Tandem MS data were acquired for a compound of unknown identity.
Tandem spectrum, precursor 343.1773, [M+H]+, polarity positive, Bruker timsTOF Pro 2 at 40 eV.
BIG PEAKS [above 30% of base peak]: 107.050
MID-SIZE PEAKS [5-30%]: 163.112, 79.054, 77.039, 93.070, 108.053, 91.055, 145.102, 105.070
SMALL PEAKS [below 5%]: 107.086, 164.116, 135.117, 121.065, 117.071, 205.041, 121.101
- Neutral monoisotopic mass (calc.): 342.1692
- Any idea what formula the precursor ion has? C18H23N4O3+
- Anyone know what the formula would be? C18H22N4O3
- What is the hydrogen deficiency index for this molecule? 10
- What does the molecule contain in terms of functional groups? benzene ring, imidazole, pyrimidine
- Predicted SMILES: CC(C)COc1cccc(Cn2cnc3c2c(=O)n(C)c(=O)n3C)c1
